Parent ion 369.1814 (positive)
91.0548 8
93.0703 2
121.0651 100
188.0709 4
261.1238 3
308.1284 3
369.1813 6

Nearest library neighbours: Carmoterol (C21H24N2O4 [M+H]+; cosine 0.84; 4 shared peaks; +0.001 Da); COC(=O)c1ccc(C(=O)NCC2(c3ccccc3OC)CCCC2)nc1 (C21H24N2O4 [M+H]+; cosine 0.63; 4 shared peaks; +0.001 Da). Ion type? [M+H]+. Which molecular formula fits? C21H24N2O4. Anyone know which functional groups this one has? amide, lactam, alcohol, methoxy, benzene ring. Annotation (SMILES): COc1ccccc1CN(CCO)C(=O)c1ccc2c(c1)NC(=O)C2(C)C. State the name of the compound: N-(2-hydroxyethyl)-N-[(2-methoxyphenyl)methyl]-3,3-dimethyl-2-oxo-2,3-dihydro-1H-indole-6-carboxamide. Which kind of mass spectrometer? Bruker timsTOF Pro 2. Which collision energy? 20 eV. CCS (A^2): 192.3.
